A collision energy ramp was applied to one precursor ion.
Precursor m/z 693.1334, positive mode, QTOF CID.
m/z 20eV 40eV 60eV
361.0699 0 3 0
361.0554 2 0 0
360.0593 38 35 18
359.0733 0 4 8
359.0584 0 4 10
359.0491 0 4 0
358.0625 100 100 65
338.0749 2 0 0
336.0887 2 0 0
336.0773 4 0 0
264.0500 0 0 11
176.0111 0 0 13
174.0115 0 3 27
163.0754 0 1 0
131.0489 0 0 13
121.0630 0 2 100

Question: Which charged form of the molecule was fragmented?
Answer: [2M+Na]+
Question: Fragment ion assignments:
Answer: 174.0115 C7H6ClFNO+, 131.0489 C9H7O+
Question: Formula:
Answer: C17H15ClFNO3
Question: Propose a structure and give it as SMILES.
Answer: COC(=O)CC(NC(=O)c1cc(Cl)ccc1F)c1ccccc1
